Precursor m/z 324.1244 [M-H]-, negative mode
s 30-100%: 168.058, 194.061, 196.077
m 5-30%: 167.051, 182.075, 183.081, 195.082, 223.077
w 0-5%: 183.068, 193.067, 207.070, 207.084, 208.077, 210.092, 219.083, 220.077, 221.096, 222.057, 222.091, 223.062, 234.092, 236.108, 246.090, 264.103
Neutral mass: 325.1314
Candidate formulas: C19H19NO4 (+0.8 ppm), C12H25ClN3O3P (-1.6 ppm), C11H23N3O6S (+2.8 ppm), C20H15N5 (-3.3 ppm); 46 CHNOPSFCl formulas within 10 ppm
Deduce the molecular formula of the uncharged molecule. C19H19NO4
Give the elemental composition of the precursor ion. C19H18NO4-
Q: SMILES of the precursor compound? COc1cccc(-c2ccc(CNC(=O)C3(C(=O)O)CC3)cc2)c1
Which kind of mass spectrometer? Bruker timsTOF Pro 2
Energy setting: 60 eV
CCS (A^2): 193.5
